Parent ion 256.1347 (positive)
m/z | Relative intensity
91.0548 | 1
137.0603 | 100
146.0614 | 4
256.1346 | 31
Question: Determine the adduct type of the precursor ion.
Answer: [M+H]+
Question: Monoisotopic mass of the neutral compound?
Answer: 255.1271
Question: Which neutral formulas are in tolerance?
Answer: C13H18FNO3 (+1.4 ppm), C9H17N7S (+3.2 ppm), C8H19ClFN5O (+4.7 ppm), C11H15F2N5 (-8.3 ppm), C11H18ClN5 (+9.2 ppm); 15 CHNOPSFCl formulas within 10 ppm
Question: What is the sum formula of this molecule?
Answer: C13H18FNO3
Question: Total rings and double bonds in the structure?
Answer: 5
Question: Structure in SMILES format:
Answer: CCCc1occc1C(=O)N1CCOC(CF)C1
Question: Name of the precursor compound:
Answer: 2-(fluoromethyl)-4-(2-propylfuran-3-carbonyl)morpholine
Question: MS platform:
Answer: Bruker timsTOF Pro 2
Question: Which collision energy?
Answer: 20 eV
Question: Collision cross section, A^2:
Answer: 154.5
